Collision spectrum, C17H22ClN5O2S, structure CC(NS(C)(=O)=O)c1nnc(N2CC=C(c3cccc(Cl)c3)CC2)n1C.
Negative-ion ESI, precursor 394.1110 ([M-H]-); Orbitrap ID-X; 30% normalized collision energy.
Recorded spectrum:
# Ion m/z,rel. int.
55.0297,0.340
67.0297,0.039
78.9854,0.218
93.9963,0.163
120.0120,1.000
217.0533,0.064
230.0712,0.174
394.1111,0.182
